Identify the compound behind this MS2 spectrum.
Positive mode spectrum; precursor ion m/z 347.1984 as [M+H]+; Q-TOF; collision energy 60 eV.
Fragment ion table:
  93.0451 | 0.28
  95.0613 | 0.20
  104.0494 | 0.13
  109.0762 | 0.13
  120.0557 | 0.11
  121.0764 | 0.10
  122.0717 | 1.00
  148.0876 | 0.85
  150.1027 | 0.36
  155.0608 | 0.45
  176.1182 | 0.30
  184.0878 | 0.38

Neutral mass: 346.1906. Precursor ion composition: C20H23N6+. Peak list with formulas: 184.0878 C11H10N3+; 155.0608 C10H7N2+; 150.1027 C8H12N3+; 148.0876 C8H10N3+; 122.0717 C6H8N3+. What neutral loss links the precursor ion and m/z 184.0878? C9H13N3. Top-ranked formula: C20H22N6. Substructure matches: aniline nitrogen, benzene ring, pyrimidine. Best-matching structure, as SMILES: Cc1ccc(N2CCCN(c3ccnc(-c4ccccc4)n3)CC2)nn1.
